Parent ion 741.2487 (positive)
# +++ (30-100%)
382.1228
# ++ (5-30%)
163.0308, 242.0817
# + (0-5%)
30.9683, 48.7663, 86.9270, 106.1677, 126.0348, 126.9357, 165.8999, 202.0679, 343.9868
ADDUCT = [2M+Na]+
FORMULA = C18H21N3O3S
FRAGMENTS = 163.0308 C6H8N2NaS+
GROUPS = amide, alcohol, tertiary amine, benzene ring, pyrrolidine, thiazole
SMILES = O=C(CN1CC(O)C(Oc2ccccc2)C1)Nc1nc2c(s1)CCC2
NAME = rac-N-{4H,5H,6H-cyclopenta[d][1,3]thiazol-2-yl}-2-[(3R,4R)-3-hydroxy-4-phenoxypyrrolidin-1-yl]acetamide
INSTRUMENT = Bruker timsTOF Pro 2
COLLISION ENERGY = 60 eV
CCS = 276.3
